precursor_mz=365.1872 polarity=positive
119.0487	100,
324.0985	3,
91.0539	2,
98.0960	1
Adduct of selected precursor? [M+H]+. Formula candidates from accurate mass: C9H23F3N8O4 (+1.3 ppm), C21H29ClO3 (-1.6 ppm), C22H24N2O3 (+3.4 ppm); 31 CHNOPSFCl formulas within 5 ppm. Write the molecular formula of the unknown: C22H24N2O3. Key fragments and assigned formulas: 119.0487 C8H7O+. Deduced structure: Cc1ccccc1C(=O)NC1CCN(C(=O)C2COc3ccccc32)CC1. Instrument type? Orbitrap ID-X. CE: 30% (normalized).
